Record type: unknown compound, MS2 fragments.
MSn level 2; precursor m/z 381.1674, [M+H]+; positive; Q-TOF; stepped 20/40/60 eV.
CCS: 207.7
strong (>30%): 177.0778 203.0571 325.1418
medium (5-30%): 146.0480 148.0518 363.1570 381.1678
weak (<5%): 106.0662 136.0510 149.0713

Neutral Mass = 380.1597
Precursor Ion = C19H21N6O3+
Formula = C19H20N6O3
Name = 5-methyl-N-(2-methyl-5-propanamidophenyl)-1-(6-oxo-1,6-dihydropyridazin-3-yl)-1H-pyrazole-4-carboxamide
Smiles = CCC(=O)Nc1ccc(C)c(NC(=O)c2cnn(-c3ccc(=O)[nH]n3)c2C)c1
